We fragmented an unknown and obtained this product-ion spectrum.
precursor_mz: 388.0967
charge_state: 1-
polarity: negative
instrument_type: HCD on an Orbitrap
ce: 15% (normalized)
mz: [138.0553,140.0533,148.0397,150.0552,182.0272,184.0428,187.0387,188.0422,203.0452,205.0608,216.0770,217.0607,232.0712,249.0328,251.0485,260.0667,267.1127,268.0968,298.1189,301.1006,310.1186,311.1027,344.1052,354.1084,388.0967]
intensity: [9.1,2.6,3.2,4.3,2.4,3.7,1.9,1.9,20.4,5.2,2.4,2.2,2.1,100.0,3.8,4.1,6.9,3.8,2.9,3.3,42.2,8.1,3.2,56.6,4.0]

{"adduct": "[M-H]-", "formula": "C18H19N3O5S", "smiles": "O=C(NC1C(=O)N2C(C(=O)O)=C(C=CC)CSC12)C(N)c1ccc(O)cc1", "name": "Cefprozil"}
